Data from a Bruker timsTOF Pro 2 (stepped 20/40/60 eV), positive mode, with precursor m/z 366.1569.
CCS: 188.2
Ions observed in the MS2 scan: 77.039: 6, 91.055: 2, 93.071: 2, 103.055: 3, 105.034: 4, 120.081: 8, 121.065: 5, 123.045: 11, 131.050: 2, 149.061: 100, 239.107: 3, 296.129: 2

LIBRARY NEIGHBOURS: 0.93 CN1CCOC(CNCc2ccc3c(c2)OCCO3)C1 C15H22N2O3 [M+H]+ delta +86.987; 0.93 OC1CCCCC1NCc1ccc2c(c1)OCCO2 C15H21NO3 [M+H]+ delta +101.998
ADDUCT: [M+H]+
NEUTRAL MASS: 365.1488
CANDIDATE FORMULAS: C16H26ClF2N3S (-2.1 ppm), C19H19N5O3 (+2.3 ppm), C16H25F2NO4S (+6.5 ppm); 70 CHNOPSFCl formulas within 10 ppm
FORMULA: C19H19N5O3
DIAGNOSTIC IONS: 91.055 = benzyl/tropylium; 77.039 = phenyl
SMILES: O=C(NCc1ccc2c(c1)OCCO2)C(Cc1ccccc1)n1cnnn1
